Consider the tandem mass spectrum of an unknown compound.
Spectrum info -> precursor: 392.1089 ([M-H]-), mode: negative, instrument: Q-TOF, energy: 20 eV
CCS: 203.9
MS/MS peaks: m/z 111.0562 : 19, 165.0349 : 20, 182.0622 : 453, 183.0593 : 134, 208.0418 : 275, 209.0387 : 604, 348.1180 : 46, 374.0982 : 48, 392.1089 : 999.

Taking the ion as [M-H]-, the neutral mass is 392.1089 + 1.0073 = 393.1162 Da.
Elemental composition C18H20FN3O4S (+0.8 ppm, RDBE 10), picked from 145 formulas within 10 ppm.
Top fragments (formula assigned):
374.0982 C18H17FN3O3S-, loss of water (H2O)
348.1180 C17H19FN3O2S-, loss of carbon dioxide (CO2)
209.0387 C9H9N2O2S-, loss of C9H10FNO2
208.0418 C10H7FNO3-, loss of C8H12N2OS
183.0593 C8H11N2OS-, loss of C10H8FNO3
182.0622 C9H9FNO2-, loss of C9H10N2O2S
We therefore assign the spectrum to N(C(=O)C(C)C)c1nc(CC(=O)NC(Cc2ccc(F)cc2)C(=O)O)cs1, a compound of formula C18H20FN3O4S.
